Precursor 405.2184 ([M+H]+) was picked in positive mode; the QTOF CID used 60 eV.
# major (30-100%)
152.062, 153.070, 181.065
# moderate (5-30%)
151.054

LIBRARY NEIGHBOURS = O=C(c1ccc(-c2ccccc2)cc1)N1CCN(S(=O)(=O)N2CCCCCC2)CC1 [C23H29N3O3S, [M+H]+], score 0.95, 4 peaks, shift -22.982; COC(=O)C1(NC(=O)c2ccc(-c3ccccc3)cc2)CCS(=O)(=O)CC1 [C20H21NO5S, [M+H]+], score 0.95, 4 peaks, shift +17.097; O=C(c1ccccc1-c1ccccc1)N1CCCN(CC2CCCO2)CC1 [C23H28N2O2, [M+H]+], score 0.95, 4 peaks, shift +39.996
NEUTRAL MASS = 404.2100
FORMULA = C25H28N2O3
PRECURSOR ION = C25H29N2O3+
FRAGMENTS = 181.065 C13H9O+, 153.070 C12H9+, 152.062 C12H8+, 151.054 C12H7+
RDBE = 13
SMILES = COc1ccc(C(CNC(=O)c2ccc(-c3ccccc3)cc2)N(C)C)cc1OC
